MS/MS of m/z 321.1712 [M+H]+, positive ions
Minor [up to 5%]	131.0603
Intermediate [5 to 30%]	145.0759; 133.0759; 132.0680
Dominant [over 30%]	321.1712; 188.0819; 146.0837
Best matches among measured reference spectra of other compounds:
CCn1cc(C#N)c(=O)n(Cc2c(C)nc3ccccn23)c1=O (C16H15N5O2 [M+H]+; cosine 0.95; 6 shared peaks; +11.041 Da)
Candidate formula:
C19H20N4O
Which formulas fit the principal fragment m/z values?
188.0819 C10H10N3O+; 146.0837 C9H10N2+; 145.0759 C9H9N2+
Which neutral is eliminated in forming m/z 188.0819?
C9H11N
Annotation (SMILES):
Cc1nc2ccccn2c1CNC(=O)NCC1Cc2ccccc21
Instrument:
Orbitrap ID-X
Which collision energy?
NCE 20/30/60 merged
